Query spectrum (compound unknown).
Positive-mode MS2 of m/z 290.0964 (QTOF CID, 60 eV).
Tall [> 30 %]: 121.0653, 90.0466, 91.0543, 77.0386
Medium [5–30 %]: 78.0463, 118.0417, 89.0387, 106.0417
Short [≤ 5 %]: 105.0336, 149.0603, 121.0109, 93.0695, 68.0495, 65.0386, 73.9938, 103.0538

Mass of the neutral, [M+H]+ basis: 290.0964 - 1.0073 = 289.0891 Da
10 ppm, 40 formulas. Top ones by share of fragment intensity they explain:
C14H15N3O2S +2.2 ppm, 100%
C11H14ClF2N5 -5.0 ppm, 100%
C9H16ClN7S +5.1 ppm, 100%
C10H15N3O7 -6.5 ppm, 100%
Coverage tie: C14H15N3O2S and C10H15N3O7. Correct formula C14H15N3O2S, mass error +2.2 ppm, RDBE 9.
Fragment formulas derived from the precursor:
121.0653 C8H9O+, loss of C6H7N3OS
91.0543 C7H7+, loss of C7H9N3O2S; benzyl/tropylium
90.0466 C7H6+, loss of C7H10N3O2S
89.0387 C7H5+, loss of C7H11N3O2S
78.0463 C6H6+, loss of C8H10N3O2S
77.0386 C6H5+, loss of C8H11N3O2S; phenyl
Structure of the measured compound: methyl 4-{[(5-cyclopropyl-4H-1,2,4-triazol-3-yl)sulfanyl]methyl}benzoate, C14H15N3O2S, COC(=O)c1ccc(CSc2nnc(C3CC3)[nH]2)cc1.
